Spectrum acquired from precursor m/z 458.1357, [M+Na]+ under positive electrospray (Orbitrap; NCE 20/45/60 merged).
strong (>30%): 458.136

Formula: C20H25N3O6S
Precursor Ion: C20H25N3NaO6S+
